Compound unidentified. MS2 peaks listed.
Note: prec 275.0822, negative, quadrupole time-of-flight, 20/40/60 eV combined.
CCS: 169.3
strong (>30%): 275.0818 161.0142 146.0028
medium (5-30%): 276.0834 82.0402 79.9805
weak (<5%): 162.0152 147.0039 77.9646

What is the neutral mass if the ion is [M-H]-? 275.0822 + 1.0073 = 276.0895 Da.
37 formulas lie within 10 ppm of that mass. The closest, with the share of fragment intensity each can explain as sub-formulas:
C9H16N4O4S +0.9 ppm, 96%
C8H14FN6O2P -1.9 ppm, 94%
C15H17O3P -7.4 ppm, 85%
C7H13FN8OS -8.1 ppm, 86%
C7H15F3N4O2S +9.8 ppm, 98%
Tied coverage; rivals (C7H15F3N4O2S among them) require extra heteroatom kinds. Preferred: C9H16N4O4S, +0.9 ppm, RDBE 4.
My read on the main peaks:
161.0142 C3H5N4O2S-, loss of C6H10O2
146.0028 C3H4N3O2S-, loss of C6H11NO2
82.0402 C3H4N3-, loss of C6H11NO4S
79.9805 H2NO2S-, loss of C9H13N3O2
It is (2S)-4-methyl-2-(2-methyl-2H-1,2,3-triazole-4-sulfonamido)pentanoic acid, C9H16N4O4S; SMILES string CC(C)CC(NS(=O)(=O)c1cnn(C)n1)C(=O)O.
